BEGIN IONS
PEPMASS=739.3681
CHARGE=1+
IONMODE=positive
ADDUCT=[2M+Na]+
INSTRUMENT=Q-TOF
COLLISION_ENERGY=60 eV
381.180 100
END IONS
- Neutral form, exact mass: 358.1893
- Identify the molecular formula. C20H26N2O4
